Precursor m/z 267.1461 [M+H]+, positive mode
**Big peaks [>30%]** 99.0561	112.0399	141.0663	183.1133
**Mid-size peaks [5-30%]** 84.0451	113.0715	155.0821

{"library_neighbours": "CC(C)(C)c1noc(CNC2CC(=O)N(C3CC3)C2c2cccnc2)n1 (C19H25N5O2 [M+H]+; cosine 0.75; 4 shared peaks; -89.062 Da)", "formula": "C12H18N4O3", "fragments": "141.0663 C6H9N2O2+, 112.0399 C5H6NO2+, 99.0561 C4H7N2O+", "smiles": "CCCN(Cc1nnc(C)o1)C1CC(=O)N(C)C1=O", "name": "1-methyl-3-{[(5-methyl-1,3,4-oxadiazol-2-yl)methyl](propyl)amino}pyrrolidine-2,5-dione", "instrument": "Bruker timsTOF Pro 2", "collision_energy": "40 eV"}
